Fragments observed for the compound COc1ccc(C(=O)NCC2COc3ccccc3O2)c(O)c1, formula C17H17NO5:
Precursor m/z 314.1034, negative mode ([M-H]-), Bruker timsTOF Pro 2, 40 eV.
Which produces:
m/z,I
108.022,0.13
109.030,1.00
121.030,0.02
133.018,0.07
135.046,0.02
148.041,0.08
151.028,0.13
166.051,0.18
189.044,0.03
CCS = 178.8
